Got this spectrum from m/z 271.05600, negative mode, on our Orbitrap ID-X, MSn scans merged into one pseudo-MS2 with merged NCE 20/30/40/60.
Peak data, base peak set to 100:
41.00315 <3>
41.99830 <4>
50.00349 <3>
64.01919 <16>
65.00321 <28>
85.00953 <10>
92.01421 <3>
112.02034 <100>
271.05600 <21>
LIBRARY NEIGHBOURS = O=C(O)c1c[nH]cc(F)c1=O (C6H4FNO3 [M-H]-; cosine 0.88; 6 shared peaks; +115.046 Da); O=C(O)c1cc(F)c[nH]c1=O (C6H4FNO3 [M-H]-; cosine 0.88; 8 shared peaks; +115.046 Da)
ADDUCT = [M-H]-
CANDIDATE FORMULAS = C11H13FN2O3S (+0.7 ppm), C13H17ClO2S (-1.8 ppm), C22H8 (+2.5 ppm), C14H9F5 (+3.1 ppm), C8H14F2N2O4S (-3.5 ppm); 22 CHNOPSFCl formulas within 5 ppm
FORMULA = C11H13FN2O3S
SMILES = O=C(NS(=O)(=O)c1ccc(F)cn1)C1CCCC1
